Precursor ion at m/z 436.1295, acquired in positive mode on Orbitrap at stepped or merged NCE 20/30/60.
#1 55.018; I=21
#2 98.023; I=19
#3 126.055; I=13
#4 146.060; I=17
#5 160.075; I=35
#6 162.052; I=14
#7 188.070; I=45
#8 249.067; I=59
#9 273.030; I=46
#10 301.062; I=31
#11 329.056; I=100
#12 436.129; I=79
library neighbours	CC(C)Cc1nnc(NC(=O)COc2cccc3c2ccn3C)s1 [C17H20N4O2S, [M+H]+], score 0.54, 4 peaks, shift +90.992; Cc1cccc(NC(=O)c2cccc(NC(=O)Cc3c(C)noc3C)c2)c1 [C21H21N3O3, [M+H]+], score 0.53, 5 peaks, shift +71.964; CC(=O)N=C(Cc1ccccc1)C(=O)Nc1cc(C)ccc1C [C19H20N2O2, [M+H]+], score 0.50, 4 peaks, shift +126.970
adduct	[M+H]+
formula	C21H20F3N3O2S
precursor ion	C21H21F3N3O2S+
rdbe	12
smiles	CCN1C(=O)C(CC(=O)Nc2cccc(C)c2)SC1=Nc1cccc(C(F)(F)F)c1
